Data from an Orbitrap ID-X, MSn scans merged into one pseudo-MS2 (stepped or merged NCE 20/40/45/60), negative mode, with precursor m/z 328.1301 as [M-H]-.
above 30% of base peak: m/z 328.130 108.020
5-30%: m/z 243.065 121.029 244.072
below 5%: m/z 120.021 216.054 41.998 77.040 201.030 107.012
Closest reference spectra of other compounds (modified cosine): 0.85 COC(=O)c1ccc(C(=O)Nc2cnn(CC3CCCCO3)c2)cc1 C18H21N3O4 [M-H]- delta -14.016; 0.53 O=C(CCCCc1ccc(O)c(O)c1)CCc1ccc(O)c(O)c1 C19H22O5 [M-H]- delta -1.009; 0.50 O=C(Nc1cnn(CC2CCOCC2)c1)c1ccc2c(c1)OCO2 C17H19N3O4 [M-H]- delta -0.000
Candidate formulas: C17H19N3O4 (-0.5 ppm), C17H25ClFNS (-2.0 ppm), C12H20ClN7O2 (+2.1 ppm), C10H16F5N7 (-4.1 ppm), C17H22ClF2NO (+4.8 ppm); 24 CHNOPSFCl formulas within 5 ppm
Based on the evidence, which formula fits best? C17H19N3O4
Which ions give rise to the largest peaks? 244.072 C12H10N3O3-; 121.029 C7H5O2-; 108.020 C4H2N3O-
What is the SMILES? COC(=O)c1ccc(C(=O)Nc2cnn(C3CCOCC3)c2)cc1
